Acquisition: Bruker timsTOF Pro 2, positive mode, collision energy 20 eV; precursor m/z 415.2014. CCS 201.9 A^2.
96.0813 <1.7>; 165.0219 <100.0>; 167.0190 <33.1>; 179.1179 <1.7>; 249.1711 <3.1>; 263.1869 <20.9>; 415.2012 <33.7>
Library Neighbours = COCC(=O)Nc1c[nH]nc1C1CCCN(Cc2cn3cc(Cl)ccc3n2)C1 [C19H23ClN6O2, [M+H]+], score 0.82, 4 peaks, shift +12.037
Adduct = [M+H]+
Formula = C21H27ClN6O
Smiles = n1cc(CN2CCCC(n3ncc(N(C)C(C)C)cc3=O)C2)n2cc(Cl)ccc12
